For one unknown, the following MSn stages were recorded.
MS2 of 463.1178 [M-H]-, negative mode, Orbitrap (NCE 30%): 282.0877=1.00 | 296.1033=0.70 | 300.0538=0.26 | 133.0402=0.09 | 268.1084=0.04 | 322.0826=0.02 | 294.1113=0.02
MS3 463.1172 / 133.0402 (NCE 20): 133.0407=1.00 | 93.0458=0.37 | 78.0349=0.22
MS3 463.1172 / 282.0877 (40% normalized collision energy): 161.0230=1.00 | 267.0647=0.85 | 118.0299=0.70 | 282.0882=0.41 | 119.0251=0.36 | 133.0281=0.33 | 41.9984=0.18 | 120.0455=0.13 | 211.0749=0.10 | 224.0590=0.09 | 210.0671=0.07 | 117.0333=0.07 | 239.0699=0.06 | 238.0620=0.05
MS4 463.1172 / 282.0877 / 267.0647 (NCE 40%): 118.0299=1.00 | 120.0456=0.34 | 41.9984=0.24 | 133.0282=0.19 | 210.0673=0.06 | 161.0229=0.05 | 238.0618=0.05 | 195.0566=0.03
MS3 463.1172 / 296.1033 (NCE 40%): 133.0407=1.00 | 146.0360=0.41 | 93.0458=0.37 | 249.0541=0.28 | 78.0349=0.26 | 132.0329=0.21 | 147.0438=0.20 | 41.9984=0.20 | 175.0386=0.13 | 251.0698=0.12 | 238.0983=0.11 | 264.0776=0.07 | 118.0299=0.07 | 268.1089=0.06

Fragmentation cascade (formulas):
C24H20ClN4O4-, minus C9H8ClNO gives C15H12N3O3-, minus CH3 gives C14H9N3O3-
C24H20ClN4O4-, minus C8H6ClNO gives C16H14N3O3-
Formula: C24H21ClN4O4
Smiles: c1(=O)c2ncccc2n(CC(=O)NCc2ccccc2Cl)c(=O)n1Cc1ccc(OC)cc1
